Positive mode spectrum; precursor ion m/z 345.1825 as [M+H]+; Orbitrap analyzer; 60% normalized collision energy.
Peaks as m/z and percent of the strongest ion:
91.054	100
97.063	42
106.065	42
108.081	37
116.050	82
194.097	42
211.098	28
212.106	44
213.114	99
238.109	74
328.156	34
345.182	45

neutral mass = 344.1749
precursor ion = C20H21N6+
fragments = 238.109 C13H12N5+, 106.065 C7H8N+, 91.054 C7H7+
formula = C20H20N6
rdbe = 14
groups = aniline nitrogen, benzene ring, pyrazole, pyrimidine
smiles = Cc1ccc(Nc2nc(Nc3ccccc3C)c3cnn(C)c3n2)cc1
